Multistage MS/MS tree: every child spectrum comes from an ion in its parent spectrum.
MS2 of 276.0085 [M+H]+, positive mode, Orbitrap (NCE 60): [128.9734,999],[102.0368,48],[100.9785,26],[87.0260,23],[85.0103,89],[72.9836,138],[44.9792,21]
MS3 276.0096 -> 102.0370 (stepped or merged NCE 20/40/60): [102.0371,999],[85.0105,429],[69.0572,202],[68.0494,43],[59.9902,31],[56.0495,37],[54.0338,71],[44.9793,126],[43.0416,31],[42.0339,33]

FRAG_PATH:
C10H11ClNO4S+ -(C6H3ClO4)-> C4H8NS+
{"formula": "C10H10ClNO4S", "smiles": "O=C(NC1(C(=O)O)CCSC1)c1ccc(Cl)o1"}
